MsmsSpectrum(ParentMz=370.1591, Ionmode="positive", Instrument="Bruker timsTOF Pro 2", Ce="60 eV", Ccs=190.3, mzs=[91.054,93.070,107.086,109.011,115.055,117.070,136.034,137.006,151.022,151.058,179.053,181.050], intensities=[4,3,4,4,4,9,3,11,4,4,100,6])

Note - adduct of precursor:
[M+H]+
What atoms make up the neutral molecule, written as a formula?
C20H23N3O2S
Which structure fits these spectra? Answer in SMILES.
CC1CCc2sc(C(=O)N3CCN(C(=O)c4ccccn4)CC3)cc2C1
